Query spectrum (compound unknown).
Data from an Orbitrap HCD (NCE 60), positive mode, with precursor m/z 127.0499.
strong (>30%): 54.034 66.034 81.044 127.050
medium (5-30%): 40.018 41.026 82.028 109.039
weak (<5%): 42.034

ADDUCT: [M+H]+
FORMULA: C5H6N2O2
SMILES: c1(C)ncc(C(=O)O)[nH]1
NAME: 2-Methyl-1H-imidazole-4-carboxylic acid
